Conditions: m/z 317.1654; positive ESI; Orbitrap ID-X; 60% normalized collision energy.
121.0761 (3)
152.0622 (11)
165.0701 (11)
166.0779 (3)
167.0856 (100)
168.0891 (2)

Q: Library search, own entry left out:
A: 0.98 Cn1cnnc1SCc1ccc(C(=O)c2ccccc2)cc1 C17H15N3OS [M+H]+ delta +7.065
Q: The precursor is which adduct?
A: [M+H]+
Q: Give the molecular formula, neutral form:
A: C21H20N2O
Q: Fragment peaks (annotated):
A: 167.0856 C13H11+; 166.0779 C13H10+; 165.0701 C13H9+; 152.0622 C12H8+; 121.0761 C7H9N2+
Q: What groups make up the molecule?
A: amide; aniline nitrogen; benzene ring
Q: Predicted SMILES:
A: CC(=O)Nc1ccc(NCc2ccc(-c3ccccc3)cc2)cc1
